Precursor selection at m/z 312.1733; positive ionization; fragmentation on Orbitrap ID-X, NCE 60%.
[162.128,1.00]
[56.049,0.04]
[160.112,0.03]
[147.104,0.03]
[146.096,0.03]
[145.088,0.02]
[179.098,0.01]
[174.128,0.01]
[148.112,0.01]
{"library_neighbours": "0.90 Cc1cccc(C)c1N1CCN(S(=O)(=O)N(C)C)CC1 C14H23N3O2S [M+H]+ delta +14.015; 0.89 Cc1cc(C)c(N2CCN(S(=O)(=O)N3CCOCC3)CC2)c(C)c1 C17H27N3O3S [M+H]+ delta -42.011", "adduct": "[M+H]+", "neutral_mass": "311.1667", "formula": "C15H25N3O2S", "fragments": "162.128 C11H16N+; 160.112 C11H14N+; 56.049 C3H6N+", "smiles": "Cc1cc(C)c(N2CCN(S(=O)(=O)N(C)C)CC2)c(C)c1"}
